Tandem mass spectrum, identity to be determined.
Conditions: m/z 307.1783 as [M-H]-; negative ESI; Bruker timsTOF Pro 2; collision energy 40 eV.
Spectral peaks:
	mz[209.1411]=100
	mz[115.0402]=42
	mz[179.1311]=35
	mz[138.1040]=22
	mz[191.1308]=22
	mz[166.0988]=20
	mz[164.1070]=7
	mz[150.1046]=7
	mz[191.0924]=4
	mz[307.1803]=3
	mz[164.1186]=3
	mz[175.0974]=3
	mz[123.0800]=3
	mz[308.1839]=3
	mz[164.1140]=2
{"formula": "C15H24N4O3", "smiles": "CC(C)(C)c1n[nH]c(C2CN(C(=O)C3CCCO3)CCO2)n1", "name": "2-(3-tert-butyl-1H-1,2,4-triazol-5-yl)-4-(oxolane-2-carbonyl)morpholine"}
